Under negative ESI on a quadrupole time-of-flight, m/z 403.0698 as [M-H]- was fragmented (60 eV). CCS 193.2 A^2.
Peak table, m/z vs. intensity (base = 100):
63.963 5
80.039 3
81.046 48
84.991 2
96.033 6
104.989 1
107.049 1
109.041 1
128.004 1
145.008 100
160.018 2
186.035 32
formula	C15H15F3N4O4S
smiles	Cn1cnc(S(=O)(=O)NC2CCN(c3cccc(OC(F)(F)F)c3)C2=O)c1
